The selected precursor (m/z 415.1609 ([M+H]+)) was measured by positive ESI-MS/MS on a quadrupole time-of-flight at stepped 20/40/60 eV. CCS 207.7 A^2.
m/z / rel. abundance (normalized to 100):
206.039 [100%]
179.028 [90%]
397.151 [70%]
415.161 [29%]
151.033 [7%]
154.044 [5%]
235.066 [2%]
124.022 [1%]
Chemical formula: C21H23FN4O2S. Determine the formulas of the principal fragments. 397.151 C21H22FN4OS+. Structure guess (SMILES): c1c(F)cccc1CC1(O)CCN(C(=O)c2cnn(-c3nc(CC)cs3)c2)CC1.
